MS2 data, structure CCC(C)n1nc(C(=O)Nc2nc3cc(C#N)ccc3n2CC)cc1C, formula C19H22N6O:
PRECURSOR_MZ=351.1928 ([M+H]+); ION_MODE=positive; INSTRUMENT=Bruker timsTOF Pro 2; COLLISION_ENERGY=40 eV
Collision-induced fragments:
strong (>30%): 109.040
medium (5-30%): 165.103 187.098
